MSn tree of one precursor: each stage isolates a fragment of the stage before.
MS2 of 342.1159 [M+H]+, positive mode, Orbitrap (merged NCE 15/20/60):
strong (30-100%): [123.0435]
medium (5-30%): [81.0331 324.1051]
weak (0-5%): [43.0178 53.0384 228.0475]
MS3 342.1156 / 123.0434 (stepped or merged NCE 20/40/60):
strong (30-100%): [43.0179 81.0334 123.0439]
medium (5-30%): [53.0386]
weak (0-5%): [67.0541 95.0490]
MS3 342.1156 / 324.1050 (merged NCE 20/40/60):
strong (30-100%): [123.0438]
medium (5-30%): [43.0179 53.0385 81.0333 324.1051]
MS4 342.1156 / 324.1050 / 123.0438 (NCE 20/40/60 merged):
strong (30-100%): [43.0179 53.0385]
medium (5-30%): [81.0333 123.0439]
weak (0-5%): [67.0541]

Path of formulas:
C19H20NO3S+, minus C12H13NOS gives C7H7O2+
C19H20NO3S+, minus H2O gives C19H18NO2S+, minus C12H11NS gives C7H7O2+
FORMULA	C19H19NO3S
SMILES	c1(C)oc(C)cc1C(=O)NCC(O)c1ccc(-c2ccsc2)cc1
